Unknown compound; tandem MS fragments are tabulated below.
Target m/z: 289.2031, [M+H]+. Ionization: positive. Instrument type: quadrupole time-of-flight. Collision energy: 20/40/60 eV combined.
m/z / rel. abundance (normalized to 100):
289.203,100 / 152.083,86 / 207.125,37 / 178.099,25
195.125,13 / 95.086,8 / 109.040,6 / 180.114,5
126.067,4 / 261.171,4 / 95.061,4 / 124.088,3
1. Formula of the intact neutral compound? C16H24N4O
2. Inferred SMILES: C=CC1(CN2CCN(c3nccc(OC)n3)CC2)CCC1
